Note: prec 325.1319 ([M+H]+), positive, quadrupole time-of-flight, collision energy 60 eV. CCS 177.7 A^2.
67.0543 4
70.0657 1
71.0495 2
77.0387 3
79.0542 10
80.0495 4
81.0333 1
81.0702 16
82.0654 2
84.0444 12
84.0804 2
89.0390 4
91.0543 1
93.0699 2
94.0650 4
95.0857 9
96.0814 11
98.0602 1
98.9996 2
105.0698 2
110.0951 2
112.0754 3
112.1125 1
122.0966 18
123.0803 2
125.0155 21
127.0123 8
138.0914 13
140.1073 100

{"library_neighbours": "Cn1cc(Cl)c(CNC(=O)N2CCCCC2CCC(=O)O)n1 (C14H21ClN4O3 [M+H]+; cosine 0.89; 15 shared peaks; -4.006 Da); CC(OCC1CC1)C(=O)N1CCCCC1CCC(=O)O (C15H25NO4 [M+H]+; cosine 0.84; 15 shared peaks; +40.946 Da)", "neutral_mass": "324.1241", "formula": "C16H21ClN2O3", "smiles": "O=C(O)CCC1CCCCN1C(=O)NCc1cccc(Cl)c1"}
